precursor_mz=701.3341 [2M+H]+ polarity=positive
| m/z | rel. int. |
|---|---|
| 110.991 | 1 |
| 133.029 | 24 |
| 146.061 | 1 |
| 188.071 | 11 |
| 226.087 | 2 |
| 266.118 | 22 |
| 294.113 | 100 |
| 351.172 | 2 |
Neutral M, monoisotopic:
350.1630
Which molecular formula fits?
C21H22N2O3
What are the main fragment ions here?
294.113 C18H16NO3+; 266.118 C17H16NO2+; 188.071 C11H10NO2+; 133.029 C8H5O2+
Connectivity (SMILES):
Cc1ccc2c(c1)N(C(=O)c1cccc(C(=O)NC3CC3)c1)CC(C)O2
Which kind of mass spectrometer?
Bruker timsTOF Pro 2
CE:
60 eV
Collision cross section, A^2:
255.0
